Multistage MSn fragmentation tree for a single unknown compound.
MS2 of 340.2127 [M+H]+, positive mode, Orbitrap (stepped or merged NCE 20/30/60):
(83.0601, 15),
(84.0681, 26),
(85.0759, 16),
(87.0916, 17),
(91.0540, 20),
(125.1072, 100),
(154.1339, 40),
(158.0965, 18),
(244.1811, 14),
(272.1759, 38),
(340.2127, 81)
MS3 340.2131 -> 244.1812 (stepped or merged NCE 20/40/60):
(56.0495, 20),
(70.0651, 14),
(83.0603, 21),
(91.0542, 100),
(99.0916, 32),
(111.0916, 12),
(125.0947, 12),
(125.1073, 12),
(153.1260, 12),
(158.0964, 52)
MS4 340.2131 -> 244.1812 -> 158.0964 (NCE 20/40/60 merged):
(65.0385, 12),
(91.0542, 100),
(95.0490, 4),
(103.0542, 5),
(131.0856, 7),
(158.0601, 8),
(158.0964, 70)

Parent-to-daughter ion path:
C19H26N5O+ -(C4H4N2O)-> C15H22N3+ -(C4H10N2)-> C11H12N+
1. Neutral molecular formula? C19H25N5O
2. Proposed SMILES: O=C(C(c1ccccc1)n1cccn1)N1CCC(N2CCNCC2)C1
